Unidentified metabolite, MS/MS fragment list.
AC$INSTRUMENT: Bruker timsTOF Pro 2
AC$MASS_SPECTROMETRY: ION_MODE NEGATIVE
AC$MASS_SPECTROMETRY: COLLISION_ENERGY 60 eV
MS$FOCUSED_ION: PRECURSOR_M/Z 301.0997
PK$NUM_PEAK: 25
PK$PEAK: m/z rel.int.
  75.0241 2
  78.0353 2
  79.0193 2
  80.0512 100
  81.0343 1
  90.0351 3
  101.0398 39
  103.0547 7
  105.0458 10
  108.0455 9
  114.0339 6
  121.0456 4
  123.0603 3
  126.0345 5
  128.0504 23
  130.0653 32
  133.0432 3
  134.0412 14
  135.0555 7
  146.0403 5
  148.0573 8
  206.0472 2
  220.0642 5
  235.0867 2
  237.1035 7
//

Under [M-H]-, neutral M equals 301.0997 + 1.0073 = 302.1070 Da.
Taking C16H15FN2O3 from the 51 candidates at 10 ppm (+1.0 ppm error, RDBE 10).
Fragment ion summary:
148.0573 C9H7FN-, loss of C7H7NO3
134.0412 C8H5FN-, loss of C8H9NO3
130.0653 C9H8N-, loss of C7H6FNO3
128.0504 C9H6N-, loss of C7H8FNO3
108.0455 C6H6NO-, loss of C10H8FNO2
105.0458 C6H5N2-, loss of C10H9FO3
101.0398 C8H5-, loss of C8H9FN2O3
Which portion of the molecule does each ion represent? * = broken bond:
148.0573 *c1cc2c(cc1F)CCN(*)C2
108.0455 *C(=O)c1cc[nH]c1C
Taken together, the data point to 6-fluoro-2-(2-methyl-1H-pyrrole-3-carbonyl)-1,2,3,4-tetrahydroisoquinoline-7-carboxylic acid (C16H15FN2O3; Cc1[nH]ccc1C(=O)N1CCc2cc(F)c(C(=O)O)cc2C1).
